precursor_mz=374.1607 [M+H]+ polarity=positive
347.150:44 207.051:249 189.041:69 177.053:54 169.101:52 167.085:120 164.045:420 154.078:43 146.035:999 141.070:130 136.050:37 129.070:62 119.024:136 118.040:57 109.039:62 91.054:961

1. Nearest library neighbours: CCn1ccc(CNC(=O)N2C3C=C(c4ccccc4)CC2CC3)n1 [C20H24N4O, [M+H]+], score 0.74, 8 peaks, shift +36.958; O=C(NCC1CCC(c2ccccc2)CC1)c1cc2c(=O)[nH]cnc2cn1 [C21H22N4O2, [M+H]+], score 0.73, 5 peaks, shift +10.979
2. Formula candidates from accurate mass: C21H19N5O2 (-1.2 ppm), C11H25FN5O6P (+2.1 ppm), C15H30Cl2FN3S (+3.4 ppm), C12H27N3O8S (+4.1 ppm), C14H24FN7S2 (+4.2 ppm); 37 CHNOPSFCl formulas within 5 ppm
3. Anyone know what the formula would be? C21H19N5O2
4. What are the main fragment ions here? 189.041 C8H5N4O2+, 169.101 C13H13+, 167.085 C13H11+, 146.035 C7H4N3O+, 141.070 C11H9+, 129.070 C10H9+, 118.040 C6H4N3+, 91.054 C7H7+
5. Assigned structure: NC(=O)c1cnn2c(C(=O)N3C4C=C(c5ccccc5)CC3CC4)ccnc12
6. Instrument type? Orbitrap ID-X
7. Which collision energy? 60% (normalized)
